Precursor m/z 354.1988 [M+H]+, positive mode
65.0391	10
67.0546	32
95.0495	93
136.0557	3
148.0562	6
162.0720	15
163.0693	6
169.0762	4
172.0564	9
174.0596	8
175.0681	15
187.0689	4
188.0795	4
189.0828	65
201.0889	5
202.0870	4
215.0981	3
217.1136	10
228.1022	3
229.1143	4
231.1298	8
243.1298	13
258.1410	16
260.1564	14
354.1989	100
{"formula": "C21H24FN3O", "smiles": "CC(C)C#CC(=O)N1Cc2cnn(-c3ccc(F)cc3)c2CC(C)(C)C1", "name": "1-[1-(4-fluorophenyl)-7,7-dimethyl-1H,4H,5H,6H,7H,8H-pyrazolo[4,3-c]azepin-5-yl]-4-methylpent-2-yn-1-one", "instrument": "Bruker timsTOF Pro 2", "collision_energy": "40 eV", "ccs": "191.1"}
